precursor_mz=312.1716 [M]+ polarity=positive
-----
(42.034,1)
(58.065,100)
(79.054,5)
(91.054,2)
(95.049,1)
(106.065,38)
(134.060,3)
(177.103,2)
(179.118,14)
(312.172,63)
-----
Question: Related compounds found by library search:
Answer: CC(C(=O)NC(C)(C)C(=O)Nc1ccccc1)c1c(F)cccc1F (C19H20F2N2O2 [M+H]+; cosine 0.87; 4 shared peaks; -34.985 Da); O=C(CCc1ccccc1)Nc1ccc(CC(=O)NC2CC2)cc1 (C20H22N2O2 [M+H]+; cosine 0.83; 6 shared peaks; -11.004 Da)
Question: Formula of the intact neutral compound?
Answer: C18H22N3O2+
Question: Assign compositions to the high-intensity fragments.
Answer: 179.118 C10H15N2O+; 106.065 C7H8N+; 58.065 C3H8N+
Question: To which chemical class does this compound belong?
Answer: Amino acids, peptides, and analogues
Question: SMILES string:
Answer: C[N+](C)(CC(=O)Nc1ccccc1)CC(=O)Nc1ccccc1
Question: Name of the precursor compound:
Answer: Carcainium
Question: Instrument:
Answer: Orbitrap ID-X
Question: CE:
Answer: merged NCE 20/45/60
